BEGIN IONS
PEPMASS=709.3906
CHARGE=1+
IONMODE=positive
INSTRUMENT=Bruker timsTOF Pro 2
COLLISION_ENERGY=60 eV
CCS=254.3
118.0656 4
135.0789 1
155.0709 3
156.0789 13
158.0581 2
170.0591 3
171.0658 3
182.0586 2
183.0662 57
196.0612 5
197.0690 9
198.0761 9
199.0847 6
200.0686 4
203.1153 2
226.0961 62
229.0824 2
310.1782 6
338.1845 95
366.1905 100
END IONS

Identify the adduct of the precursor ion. [2M+Na]+
State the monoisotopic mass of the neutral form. 343.2008
What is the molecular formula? C18H25N5O2
Give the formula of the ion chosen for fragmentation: C36H50N10NaO4+
Determine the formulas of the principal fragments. 366.1905 C18H25N5NaO2+; 196.0612 C10H6N5+; 118.0656 C8H8N+
Tentative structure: CC1CCC(O)(Cn2nnc(CN(C)C(=O)c3ccccc3)n2)CC1
